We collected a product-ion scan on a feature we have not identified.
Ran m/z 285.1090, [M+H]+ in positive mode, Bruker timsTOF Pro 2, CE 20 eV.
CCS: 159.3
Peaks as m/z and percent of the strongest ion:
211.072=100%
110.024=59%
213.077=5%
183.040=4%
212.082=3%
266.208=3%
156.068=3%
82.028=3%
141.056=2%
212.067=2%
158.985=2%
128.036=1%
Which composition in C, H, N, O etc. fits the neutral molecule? C12H16N2O6. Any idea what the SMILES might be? C(C)OC(=O)C(NC(=O)c1cc(C)no1)C(=O)OCC.
